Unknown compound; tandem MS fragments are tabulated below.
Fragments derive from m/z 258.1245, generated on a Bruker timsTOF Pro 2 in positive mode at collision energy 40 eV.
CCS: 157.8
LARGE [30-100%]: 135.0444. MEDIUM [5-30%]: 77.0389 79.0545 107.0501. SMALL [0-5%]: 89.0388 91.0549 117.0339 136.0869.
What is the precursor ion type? [M+H]+. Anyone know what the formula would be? C14H15N3O2. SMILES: Cc1cc(C)nc(NCc2cccc(C(=O)O)c2)n1.
